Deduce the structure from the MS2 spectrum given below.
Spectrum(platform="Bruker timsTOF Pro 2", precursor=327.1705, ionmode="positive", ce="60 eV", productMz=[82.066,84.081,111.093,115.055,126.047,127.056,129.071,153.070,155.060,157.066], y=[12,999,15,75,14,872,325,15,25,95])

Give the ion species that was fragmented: [M+H]+
Monoisotopic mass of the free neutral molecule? 326.1630
Which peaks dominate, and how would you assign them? 129.071 C10H9+; 127.056 C10H7+; 84.081 C5H10N+
Neutral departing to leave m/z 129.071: C9H14N2O3
Neutral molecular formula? C19H22N2O3
Double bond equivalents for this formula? 10
Which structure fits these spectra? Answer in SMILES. C1CCC(NC(=O)CCOc2ccc3ccccc3c2)C(=O)NC1
